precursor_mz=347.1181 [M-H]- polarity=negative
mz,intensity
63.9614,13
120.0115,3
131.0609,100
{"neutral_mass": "348.1256", "formula": "C16H20N4O3S", "fragments": "131.0609 C8H7N2-, 120.0115 C3H6NO2S-, 63.9614 O2S-", "smiles": "Cc1ccc2ncc(C(=O)N3CCC(S(=O)(=O)NC4CC4)C3)n2c1", "name": "N-cyclopropyl-1-{6-methylimidazo[1,2-a]pyridine-3-carbonyl}pyrrolidine-3-sulfonamide", "instrument": "Bruker timsTOF Pro 2", "collision_energy": "60 eV", "ccs": "189.5"}
